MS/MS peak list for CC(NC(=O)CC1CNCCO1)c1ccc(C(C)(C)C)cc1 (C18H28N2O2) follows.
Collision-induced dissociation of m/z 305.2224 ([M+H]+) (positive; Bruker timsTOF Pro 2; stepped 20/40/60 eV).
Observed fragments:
<161.133, 1.000> C12H17+;
<131.086, 0.235> C10H11+;
<146.109, 0.234> C11H14+;
<305.223, 0.174> C18H29N2O2+;
<145.098, 0.107> C6H13N2O2+;
<84.045, 0.088> C4H6NO+;
<91.055, 0.042> C7H7+;
<244.171, 0.030> C16H22NO+;
<119.086, 0.024> C9H11+;
<105.071, 0.023> C8H9+;
<133.102, 0.022> C10H13+
